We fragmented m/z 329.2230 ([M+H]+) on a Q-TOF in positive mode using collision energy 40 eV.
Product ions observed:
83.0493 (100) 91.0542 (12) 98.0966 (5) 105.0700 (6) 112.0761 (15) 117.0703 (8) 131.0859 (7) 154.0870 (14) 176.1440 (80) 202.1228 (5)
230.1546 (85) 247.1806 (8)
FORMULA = C20H28N2O2
GROUPS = amide, benzene ring
SMILES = CC1CC1C(=O)NCCC(=O)N1CCCC(c2ccccc2)CC1
